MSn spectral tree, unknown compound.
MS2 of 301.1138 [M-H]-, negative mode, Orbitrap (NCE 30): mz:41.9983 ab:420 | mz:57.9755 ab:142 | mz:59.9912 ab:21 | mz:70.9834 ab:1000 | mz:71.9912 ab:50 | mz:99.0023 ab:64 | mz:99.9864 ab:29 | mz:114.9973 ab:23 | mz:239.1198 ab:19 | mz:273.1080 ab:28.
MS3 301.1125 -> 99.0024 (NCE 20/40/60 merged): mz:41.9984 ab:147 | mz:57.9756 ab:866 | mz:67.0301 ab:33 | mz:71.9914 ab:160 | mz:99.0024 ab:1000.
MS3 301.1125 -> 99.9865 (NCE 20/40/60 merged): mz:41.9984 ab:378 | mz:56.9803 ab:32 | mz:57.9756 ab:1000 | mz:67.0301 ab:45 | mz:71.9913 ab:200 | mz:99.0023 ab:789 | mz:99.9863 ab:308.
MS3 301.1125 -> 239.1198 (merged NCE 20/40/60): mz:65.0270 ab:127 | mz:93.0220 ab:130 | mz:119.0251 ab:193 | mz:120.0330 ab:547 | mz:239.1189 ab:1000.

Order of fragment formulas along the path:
C15H17N4OS- -(H2N2S)-> C15H15N2O-
1. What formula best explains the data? C15H18N4OS
2. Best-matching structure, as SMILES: n1ncc(NC(=O)N2CCCC2c2cc(C)ccc2C)s1
